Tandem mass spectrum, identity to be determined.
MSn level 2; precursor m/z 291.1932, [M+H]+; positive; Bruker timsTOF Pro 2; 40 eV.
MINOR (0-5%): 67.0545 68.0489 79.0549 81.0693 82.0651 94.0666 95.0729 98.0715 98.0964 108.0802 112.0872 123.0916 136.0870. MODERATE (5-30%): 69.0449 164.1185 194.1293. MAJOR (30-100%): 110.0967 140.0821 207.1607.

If [M+H]+ is correct, the neutral compound is 291.1932 - 1.0073 = 290.1859 Da.
The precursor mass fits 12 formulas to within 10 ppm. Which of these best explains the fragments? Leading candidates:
C14H22N6O +1.4 ppm, 100%
C11H23FN6O2 -2.5 ppm, 68%
C12H27N4O2P -4.3 ppm, 68%
C13H26N2O5 +6.0 ppm, 83%
Fragment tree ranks C14H22N6O first (+1.4 ppm, RDBE 7).
Key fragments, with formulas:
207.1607 C11H19N4+, loss of C3H4N2O
164.1185 C9H14N3+, loss of C5H9N3O
140.0821 C6H10N3O+, loss of C8H13N3
110.0967 C7H12N+, loss of C7H11N5O
69.0449 C3H5N2+, loss of C11H18N4O
All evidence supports C14H22N6O with the connectivity Cc1noc(CN2CCCC(Cn3nc(C)nc3C)C2)n1.
